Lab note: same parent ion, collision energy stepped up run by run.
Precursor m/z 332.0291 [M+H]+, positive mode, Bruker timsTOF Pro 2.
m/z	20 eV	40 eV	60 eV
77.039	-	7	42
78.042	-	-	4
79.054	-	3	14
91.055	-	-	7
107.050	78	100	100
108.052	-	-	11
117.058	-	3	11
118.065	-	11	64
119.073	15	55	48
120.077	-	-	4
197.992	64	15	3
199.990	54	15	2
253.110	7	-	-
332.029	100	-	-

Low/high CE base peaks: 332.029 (C16H15BrNO2+) / 107.050 (C7H7O+).
fragments: 197.992 C8H9BrN+, 119.073 C8H9N+, 118.065 C8H8N+, 117.058 C8H7N+, 107.050 C7H7O+, 79.054 C6H7+, 77.039 C6H5+
formula: C16H14BrNO2
smiles: O=C(Cc1cccc(O)c1)N1CCc2cc(Br)ccc21
name: 1-(5-bromo-2,3-dihydro-1H-indol-1-yl)-2-(3-hydroxyphenyl)ethan-1-one
